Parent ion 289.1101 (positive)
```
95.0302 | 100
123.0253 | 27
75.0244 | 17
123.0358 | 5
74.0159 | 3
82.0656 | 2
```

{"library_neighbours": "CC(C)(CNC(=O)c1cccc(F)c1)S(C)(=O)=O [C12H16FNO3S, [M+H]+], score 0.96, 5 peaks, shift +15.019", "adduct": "[M+H]+", "formula": "C14H13FN4O2", "fragments": "95.0302 C6H4F+", "smiles": "CCC(CC#N)NC(=O)c1noc(-c2ccc(F)cc2)n1", "instrument": "Bruker timsTOF Pro 2", "collision_energy": "60 eV", "ccs": "168.3"}
